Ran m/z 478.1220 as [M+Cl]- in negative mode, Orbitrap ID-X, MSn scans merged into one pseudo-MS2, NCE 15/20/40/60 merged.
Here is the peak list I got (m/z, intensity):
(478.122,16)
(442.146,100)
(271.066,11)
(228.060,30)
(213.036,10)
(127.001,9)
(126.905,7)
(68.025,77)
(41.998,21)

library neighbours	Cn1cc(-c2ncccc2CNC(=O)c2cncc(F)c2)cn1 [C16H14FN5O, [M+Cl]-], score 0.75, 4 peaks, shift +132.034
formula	C23H21N7OS
fragments	442.146 C23H20N7OS-, 228.060 C12H10N3S-, 68.025 C2H2N3-
neutral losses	ClH (hydrogen chloride) to 442.146
groups	amide; benzene ring; pyridine; thiophene; pyrazole
smiles	Cc1nn(C)c2nc(-c3cccs3)cc(C(=O)NCc3ccccc3Cn3cncn3)c12
